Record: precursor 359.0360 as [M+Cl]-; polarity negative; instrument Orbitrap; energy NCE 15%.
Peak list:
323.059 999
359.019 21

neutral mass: 324.0666
precursor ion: C18H13Cl2N2O2-
fragments: 323.059 C18H12ClN2O2-
neutral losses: ClH (hydrogen chloride) to 323.059
formula: C18H13ClN2O2
rdbe: 13
groups: amide, benzene ring, pyridine, aryl chloride
name: 2-chloro-N-(4-phenoxyphenyl)isonicotinamide
smiles: O=C(Nc1ccc(Oc2ccccc2)cc1)c1ccnc(Cl)c1
